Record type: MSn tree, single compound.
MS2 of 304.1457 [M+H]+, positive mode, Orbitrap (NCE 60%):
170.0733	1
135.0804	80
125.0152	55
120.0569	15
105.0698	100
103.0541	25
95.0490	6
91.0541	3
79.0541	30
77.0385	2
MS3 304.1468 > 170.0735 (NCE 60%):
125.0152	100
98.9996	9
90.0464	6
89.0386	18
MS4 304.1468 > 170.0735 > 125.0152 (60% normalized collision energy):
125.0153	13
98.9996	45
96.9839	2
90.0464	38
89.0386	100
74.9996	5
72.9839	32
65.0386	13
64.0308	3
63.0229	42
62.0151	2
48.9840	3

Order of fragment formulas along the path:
C18H23ClNO+ -(C9H10O)-> C9H13ClN+ -(C2H7N)-> C7H6Cl+
1. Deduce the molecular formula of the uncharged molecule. C18H22ClNO
2. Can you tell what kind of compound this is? Benzene and substituted derivatives / Phenylpropylamines
3. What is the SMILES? c1c(OC)cccc1C(C)NCCCc1ccccc1Cl
4. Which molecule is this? Tecalcet
